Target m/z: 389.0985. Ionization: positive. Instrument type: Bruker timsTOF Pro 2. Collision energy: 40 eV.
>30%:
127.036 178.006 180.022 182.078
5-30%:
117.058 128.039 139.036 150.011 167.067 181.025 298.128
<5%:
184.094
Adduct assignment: [M+H]+
Precursor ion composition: C19H16ClF2N4O+
Fragment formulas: 184.094 C10H12F2N+, 182.078 C10H10F2N+, 167.067 C10H9F2+, 139.036 C8H5F2+, 127.036 C7H5F2+
Give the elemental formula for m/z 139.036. C8H5F2+
Precursor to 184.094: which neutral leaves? C9H4ClN3O
MolecularFormula: C19H15ClF2N4O
Which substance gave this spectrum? 1-(3-chlorophenyl)-4-[3-(2,6-difluorophenyl)pyrrolidine-1-carbonyl]-1H-1,2,3-triazole
Structure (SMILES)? O=C(c1cn(-c2cccc(Cl)c2)nn1)N1CCC(c2c(F)cccc2F)C1
